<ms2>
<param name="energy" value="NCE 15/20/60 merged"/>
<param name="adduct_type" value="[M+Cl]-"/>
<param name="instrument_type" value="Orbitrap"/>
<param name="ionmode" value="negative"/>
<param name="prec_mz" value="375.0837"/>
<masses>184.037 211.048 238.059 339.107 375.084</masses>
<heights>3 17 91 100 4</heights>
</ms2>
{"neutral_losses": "ClH (hydrogen chloride) to 339.107", "formula": "C15H15F3N4O2", "rdbe": "9", "smiles": "CC(CO)NC(=O)Nc1cnc(-c2cccc(C(F)(F)F)c2)cn1"}
